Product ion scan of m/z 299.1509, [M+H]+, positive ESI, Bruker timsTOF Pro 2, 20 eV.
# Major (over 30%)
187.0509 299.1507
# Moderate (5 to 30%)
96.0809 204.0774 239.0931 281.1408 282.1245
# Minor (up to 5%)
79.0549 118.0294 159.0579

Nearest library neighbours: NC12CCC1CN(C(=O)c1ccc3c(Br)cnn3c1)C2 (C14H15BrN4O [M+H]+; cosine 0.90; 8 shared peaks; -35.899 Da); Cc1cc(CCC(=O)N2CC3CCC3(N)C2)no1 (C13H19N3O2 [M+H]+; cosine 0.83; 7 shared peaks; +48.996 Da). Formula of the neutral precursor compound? C16H18N4O2. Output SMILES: Cc1nc2cc(C(=O)N3CC4CCC4(N)C3)ccc2c(=O)[nH]1.
